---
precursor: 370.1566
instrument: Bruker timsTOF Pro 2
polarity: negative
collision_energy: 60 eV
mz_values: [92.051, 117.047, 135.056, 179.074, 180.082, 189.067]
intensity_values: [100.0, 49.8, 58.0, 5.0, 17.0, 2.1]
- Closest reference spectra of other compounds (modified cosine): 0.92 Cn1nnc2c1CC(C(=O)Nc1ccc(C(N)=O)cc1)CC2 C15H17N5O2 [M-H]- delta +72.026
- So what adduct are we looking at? [M-H]-
- Determine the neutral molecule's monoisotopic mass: 371.1634
- What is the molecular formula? C23H21N3O2
- Peak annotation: 180.082 C13H10N-; 179.074 C13H9N-; 135.056 C7H7N2O-; 117.047 C7H5N2-; 92.051 C6H6N-
- Proposed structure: CC(Nc1ccc2c(c1)Cc1ccccc1-2)C(=O)Nc1ccc(C(N)=O)cc1
- Record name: 4-{2-[(9H-fluoren-2-yl)amino]propanamido}benzamide
